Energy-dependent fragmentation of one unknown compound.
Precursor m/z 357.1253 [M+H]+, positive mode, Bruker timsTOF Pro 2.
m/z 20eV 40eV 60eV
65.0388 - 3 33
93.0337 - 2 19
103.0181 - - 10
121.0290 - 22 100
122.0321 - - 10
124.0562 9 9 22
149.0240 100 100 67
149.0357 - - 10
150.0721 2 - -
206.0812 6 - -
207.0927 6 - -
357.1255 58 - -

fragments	124.0562 C7H7FN+; 103.0181 C7H3O+; 93.0337 C6H5O+
formula	C19H17FN2O4
smiles	CN(C(=O)c1ccc(C(=O)O)cc1)C1CCN(c2ccccc2F)C1=O
